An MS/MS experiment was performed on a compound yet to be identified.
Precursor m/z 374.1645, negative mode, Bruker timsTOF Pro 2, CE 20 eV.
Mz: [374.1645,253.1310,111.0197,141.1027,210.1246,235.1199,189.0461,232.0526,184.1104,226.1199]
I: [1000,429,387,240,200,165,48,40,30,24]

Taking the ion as [M-H]-, the neutral mass is 374.1645 + 1.0073 = 375.1718 Da.
Filtering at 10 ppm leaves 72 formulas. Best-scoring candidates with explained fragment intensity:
C13H25F4N5OS +0.5 ppm, 97%
C18H22FN5O3 +3.0 ppm, 97%
C14H26F4N3O2P +5.1 ppm, 97%
C13H28F3N5S2 -5.5 ppm, 97%
Equal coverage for C18H22FN5O3 and C13H28F3N5S2 in the MS/MS; the formula we report is C18H22FN5O3 (+3.0 ppm, RDBE 10).
Which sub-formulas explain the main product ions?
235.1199 C11H15N4O2-, loss of C7H6FNO
232.0526 C11H7FN3O2-, loss of C7H14N2O
210.1246 C10H16N3O2-, loss of C8H5FN2O
141.1027 C7H13N2O-, loss of C11H8FN3O2
Q: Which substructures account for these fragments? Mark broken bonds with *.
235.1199 *CC1CCCN(C(=O)NC(C)c2nc(*)no2)C1
232.0526 *C(=O)NC(C)c1nc(-c2cccc(F)c2)no1
210.1246 *C(C)NC(=O)N1CCCC(CC(N)=O)C1
141.1027 *N1CCCC(CC(N)=O)C1
The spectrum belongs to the C18H22FN5O3 compound CC(NC(=O)N1CCCC(CC(N)=O)C1)c1nc(-c2cccc(F)c2)no1.
